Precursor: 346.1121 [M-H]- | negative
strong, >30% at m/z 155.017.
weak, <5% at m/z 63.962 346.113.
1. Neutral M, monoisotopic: 347.1191
2. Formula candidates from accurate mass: C18H21NO4S (+0.7 ppm), C16H23F2NOS2 (+1.3 ppm), C13H19ClF5N3 (+1.8 ppm), C10H25N3O6S2 (+2.6 ppm), C16H18FN5OS (-6.4 ppm); 69 CHNOPSFCl formulas within 10 ppm
3. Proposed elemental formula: C18H21NO4S
4. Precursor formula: C18H20NO4S-
5. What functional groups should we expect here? amide, sulfone, benzene ring
6. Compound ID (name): N-[1-(4-ethoxyphenyl)ethyl]-2-methanesulfonylbenzamide
7. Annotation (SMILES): c1(C(C)NC(=O)c2ccccc2S(C)(=O)=O)ccc(OCC)cc1
8. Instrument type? Bruker timsTOF Pro 2
9. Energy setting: 20 eV
10. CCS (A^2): 187.6
